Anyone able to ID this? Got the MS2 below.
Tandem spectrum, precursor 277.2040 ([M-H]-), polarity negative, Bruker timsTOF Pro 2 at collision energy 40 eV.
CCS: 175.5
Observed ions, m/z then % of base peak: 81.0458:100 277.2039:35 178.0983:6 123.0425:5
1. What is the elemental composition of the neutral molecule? C15H26N4O
2. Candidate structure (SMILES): Cc1c[nH]nc1C(=O)NCC(C)(C)N1CCCC(C)C1
